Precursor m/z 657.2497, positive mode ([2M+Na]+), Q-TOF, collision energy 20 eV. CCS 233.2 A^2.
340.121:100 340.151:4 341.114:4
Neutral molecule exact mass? 317.1295
Formula: C17H20ClN3O
